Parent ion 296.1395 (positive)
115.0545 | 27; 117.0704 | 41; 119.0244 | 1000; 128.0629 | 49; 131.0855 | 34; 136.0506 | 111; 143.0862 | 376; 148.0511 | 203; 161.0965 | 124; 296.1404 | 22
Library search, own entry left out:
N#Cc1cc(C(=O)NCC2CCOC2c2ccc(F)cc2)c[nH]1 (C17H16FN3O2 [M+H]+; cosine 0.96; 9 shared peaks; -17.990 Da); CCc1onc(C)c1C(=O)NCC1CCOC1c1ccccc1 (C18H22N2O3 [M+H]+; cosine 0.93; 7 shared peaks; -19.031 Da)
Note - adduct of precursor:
[M+H]+
Formula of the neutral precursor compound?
C17H17N3O2
m/z 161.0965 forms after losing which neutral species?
C6H5N3O
Functional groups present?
amide, nitrile, benzene ring
Compound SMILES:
N#Cc1cc(C(=O)NCC2CCOC2c2ccccc2)c[nH]1
Instrument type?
Bruker timsTOF Pro 2
CE:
20 eV
Collision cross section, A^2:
175.5
